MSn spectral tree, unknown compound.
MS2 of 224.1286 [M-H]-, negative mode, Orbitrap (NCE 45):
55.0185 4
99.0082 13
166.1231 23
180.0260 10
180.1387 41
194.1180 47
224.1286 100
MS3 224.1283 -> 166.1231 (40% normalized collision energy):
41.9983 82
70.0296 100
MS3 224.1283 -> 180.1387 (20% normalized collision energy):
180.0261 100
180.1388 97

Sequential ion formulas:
C12H18NO3- -(C2H2O2)-> C10H16NO-
C12H18NO3- -(CO2)-> C11H18NO-
Empirical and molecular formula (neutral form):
C12H19NO3
Inferred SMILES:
O=C(O)C1CC(=O)N(C2CCCCCC2)C1
